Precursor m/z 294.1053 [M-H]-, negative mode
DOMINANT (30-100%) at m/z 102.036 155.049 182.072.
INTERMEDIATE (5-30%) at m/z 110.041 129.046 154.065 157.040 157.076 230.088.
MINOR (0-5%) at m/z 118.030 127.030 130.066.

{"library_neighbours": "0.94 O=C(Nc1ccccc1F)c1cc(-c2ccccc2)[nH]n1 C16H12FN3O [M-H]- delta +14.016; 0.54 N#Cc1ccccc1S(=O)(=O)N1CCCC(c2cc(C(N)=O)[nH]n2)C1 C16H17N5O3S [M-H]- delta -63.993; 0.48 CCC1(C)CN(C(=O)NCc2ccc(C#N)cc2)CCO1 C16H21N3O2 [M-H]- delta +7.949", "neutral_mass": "295.1121", "candidate_formulas": "C17H14FN3O (+1.6 ppm), C10H22N3O3PS (+2.1 ppm), C14H15F2N3O2 (-2.2 ppm); 31 CHNOPSFCl formulas within 10 ppm", "formula": "C17H14FN3O", "smiles": "Cc1ccc(-c2cc(C(=O)Nc3ccccc3F)[nH]n2)cc1", "instrument": "Bruker timsTOF Pro 2", "collision_energy": "60 eV", "ccs": "172.9"}
